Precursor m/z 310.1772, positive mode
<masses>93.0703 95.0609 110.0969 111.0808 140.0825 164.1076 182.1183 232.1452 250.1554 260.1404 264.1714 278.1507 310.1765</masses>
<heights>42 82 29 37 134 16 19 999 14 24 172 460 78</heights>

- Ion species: [M+H]+
- Formula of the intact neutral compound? C15H23N3O4
- Deduce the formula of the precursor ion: C15H24N3O4+
- Which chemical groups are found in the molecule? carboxylic acid; amide; methoxy; pyrazole
- Structure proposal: COC1CCCC(C(NC(=O)C(C)n2cccn2)C(=O)O)C1
- Which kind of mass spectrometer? Bruker timsTOF Pro 2
- Which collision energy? 20 eV
